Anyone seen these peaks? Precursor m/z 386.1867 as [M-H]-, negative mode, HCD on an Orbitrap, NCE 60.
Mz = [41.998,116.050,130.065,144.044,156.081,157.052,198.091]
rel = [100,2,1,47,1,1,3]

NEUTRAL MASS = 387.1947
PRECURSOR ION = C24H24N3O2-
FRAGMENTS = 198.091 C13H12NO-, 144.044 C9H6NO-, 41.998 CNO-
DIAGNOSTIC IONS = 41.998 = cyanate
FORMULA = C24H25N3O2
RDBE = 14
CLASS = Isoquinolones and derivatives
GROUPS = amide, benzene ring, pyridine, indole
SMILES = CC(C)Cn1cc(C(=O)NCCc2c[nH]c3ccccc23)c2ccccc2c1=O
